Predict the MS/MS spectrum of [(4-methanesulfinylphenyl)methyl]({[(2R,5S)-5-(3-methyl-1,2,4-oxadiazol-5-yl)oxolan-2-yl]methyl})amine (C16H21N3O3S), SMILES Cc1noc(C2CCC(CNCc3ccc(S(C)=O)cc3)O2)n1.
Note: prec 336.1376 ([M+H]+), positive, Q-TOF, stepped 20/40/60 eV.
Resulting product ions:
+, up to 5%:
90.047 [C7H6+], 110.019 [C6H6S+], 272.141 [C15H18N3O2+]
++, 5 to 30%:
77.039 [C6H5+], 138.014, 321.115 [C15H19N3O3S+]
+++, over 30%:
107.050, 153.038 [C8H9OS+], 336.139 [C16H22N3O3S+]
